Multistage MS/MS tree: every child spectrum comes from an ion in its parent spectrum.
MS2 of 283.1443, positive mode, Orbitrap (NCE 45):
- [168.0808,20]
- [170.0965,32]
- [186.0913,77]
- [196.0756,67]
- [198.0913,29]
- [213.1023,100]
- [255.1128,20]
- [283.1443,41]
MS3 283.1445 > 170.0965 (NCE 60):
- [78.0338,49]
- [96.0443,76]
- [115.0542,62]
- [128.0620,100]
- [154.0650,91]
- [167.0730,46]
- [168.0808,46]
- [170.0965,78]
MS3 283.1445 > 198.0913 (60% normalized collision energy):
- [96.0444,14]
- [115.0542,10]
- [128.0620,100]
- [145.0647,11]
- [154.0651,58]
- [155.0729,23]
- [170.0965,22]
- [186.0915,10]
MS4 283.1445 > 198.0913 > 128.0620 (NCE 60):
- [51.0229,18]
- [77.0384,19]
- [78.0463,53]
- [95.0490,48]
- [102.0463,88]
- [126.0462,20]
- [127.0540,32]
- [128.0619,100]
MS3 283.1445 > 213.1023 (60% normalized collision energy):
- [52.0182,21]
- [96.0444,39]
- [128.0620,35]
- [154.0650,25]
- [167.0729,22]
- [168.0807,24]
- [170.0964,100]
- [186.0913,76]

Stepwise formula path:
C17H19N2O2+ -(C5H7NO2)-> C12H12N+
C17H19N2O2+ -(C4H7NO)-> C13H12NO+
C17H19N2O2+ -(C4H6O)-> C13H13N2O+
adduct: [M+H]+
formula: C17H18N2O2
smiles: Cc1cccc(-c2cncc(C(=O)NC3CCOC3)c2)c1
